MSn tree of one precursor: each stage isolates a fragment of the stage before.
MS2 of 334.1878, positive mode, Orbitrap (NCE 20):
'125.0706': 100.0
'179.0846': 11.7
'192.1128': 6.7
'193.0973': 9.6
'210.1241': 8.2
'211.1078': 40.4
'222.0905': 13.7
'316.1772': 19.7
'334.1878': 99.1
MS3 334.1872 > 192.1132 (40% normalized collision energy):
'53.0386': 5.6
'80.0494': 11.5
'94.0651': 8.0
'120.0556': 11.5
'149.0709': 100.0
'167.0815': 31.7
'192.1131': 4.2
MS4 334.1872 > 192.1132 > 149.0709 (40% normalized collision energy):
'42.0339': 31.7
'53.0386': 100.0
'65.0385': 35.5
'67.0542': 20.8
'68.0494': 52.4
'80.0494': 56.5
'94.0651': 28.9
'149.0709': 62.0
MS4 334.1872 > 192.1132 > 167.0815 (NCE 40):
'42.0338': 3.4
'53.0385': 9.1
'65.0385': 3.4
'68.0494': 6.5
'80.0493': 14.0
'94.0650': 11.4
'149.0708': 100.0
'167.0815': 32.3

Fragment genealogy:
C16H24N5O3+ -(C6H10N2O2)-> C10H14N3O+ -(C2H5N)-> C8H9N2O+
1. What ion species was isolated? [M+H]+
2. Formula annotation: C16H23N5O3
3. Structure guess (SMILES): CC1=NNC(=O)C1CCNC(=O)c1nn(C)c2c1CC(C)OC2C
